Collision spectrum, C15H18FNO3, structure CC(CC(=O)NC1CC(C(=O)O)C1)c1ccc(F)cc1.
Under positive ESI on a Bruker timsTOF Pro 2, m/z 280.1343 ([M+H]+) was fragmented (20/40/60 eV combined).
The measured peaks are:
123.0613 <100> C8H8F+
98.0610 <54> C5H8NO+
103.0550 <42>
116.0712 <12> C5H10NO2+
262.1244 <11> C15H17FNO2+
77.0394 <9>
280.1358 <4> C15H19FNO3+
109.0457 <4> C7H6F+
Collision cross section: 164.7
